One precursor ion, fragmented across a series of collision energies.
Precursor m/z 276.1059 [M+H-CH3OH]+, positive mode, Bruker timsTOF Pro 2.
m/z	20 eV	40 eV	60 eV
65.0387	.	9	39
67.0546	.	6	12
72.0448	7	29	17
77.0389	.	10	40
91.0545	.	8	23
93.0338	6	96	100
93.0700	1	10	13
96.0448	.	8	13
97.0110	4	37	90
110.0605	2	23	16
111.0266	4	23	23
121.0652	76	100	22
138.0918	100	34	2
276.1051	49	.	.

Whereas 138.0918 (C8H12NO+) is the most intense fragment under gentle conditions, 93.0338 (C6H5O+) prevails under harsh ones.
FRAGMENTS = 138.0918 C8H12NO+, 121.0652 C8H9O+, 111.0266 C6H7S+, 110.0605 C6H8NO+, 97.0110 C5H5S+, 96.0448 C5H6NO+, 93.0700 C7H9+, 93.0338 C6H5O+
FORMULA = C16H21NO3S
SMILES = COC(=O)C1C2CCC(C2)C1NC(=O)CCc1ccsc1
